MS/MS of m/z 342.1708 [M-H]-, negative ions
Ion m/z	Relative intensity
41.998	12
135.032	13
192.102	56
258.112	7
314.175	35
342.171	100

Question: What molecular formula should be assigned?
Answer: C20H25NO4
Question: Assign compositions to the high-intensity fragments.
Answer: 314.175 C19H24NO3-, 258.112 C15H16NO3-, 192.102 C11H14NO2-, 135.032 C7H5NO2-, 41.998 CNO-
Question: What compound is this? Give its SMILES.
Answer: CCCCOC(=O)c1ccc(N2C(=O)C3CCC(C)CC3C2=O)cc1
Question: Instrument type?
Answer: Orbitrap ID-X
Question: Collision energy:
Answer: stepped or merged NCE 20/45/60
